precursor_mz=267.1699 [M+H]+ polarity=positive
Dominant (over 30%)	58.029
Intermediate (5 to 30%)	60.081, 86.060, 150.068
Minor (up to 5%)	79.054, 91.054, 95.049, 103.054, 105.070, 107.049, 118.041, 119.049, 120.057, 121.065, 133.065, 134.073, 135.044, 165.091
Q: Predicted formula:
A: C14H22N2O3
Q: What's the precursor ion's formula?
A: C14H23N2O3+
Q: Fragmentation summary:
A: 150.068 C9H10O2+; 135.044 C8H7O2+; 86.060 C4H8NO+; 60.081 C3H10N+; 58.029 C2H4NO+
Q: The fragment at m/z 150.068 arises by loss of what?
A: C5H13N2O
Q: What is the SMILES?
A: CCN(C)C(=O)NCCc1ccc(OC)c(OC)c1
Q: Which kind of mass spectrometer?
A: Orbitrap ID-X
Q: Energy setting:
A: 60% (normalized)
